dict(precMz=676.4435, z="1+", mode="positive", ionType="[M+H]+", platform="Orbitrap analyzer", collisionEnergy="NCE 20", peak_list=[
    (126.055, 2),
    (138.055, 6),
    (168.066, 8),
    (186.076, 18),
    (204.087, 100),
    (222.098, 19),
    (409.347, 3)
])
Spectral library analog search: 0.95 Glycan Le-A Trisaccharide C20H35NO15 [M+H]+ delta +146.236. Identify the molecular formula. C38H61NO9. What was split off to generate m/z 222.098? C30H46O3. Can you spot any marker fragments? 204.087 = HexNAc oxonium. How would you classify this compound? Lipids and lipid-like molecules > Prenol lipids > Terpene glycosides. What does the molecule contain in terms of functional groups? carboxylic acid; amide; alcohol; glycoside. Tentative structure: CC(=O)NC1C(OC2CCC3(C)C(CCC4(C)C3CC=C3C5CC(C)(C)CCC5(C(=O)O)C(O)CC34C)C2(C)C)OC(CO)C(O)C1O.
